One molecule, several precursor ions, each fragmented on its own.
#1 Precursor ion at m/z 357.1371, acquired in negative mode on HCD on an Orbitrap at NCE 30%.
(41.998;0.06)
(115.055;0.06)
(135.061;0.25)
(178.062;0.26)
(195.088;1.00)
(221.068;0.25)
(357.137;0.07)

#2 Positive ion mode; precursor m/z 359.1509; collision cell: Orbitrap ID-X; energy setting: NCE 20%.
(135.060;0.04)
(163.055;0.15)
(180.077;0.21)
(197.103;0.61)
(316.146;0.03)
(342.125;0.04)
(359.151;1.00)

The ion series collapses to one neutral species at 358.1444 from 357.1371 as [M-H]-, 358.1436 from 359.1509 as [M+H]+.
Which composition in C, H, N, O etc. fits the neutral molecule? C18H19FN4O3
What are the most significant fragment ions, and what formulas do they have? from the [M-H]- precursor, 221.068 C9H9N4O3-; 195.088 C8H11N4O2-; 178.062 C8H8N3O2-; 135.061 C9H8F-; 41.998 CNO-
Report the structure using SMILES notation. O=C(CC=Cc1ccccc1F)NC1CCN(c2cc(=O)[nH]c(=O)[nH]2)C1
Can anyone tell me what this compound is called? N-[(3S)-1-(2,6-dioxo-1,2,3,6-tetrahydropyrimidin-4-yl)pyrrolidin-3-yl]-4-(2-fluorophenyl)but-3-enamide
